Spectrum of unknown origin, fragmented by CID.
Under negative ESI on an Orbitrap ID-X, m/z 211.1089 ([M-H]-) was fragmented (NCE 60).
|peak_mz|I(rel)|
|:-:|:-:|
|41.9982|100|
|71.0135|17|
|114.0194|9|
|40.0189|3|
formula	C10H16N2O3
groups	carboxylic acid, urea, piperidine, pyrrolidine
smiles	C(C)(NC(=O)N1CC2CCC1C2)C(=O)O
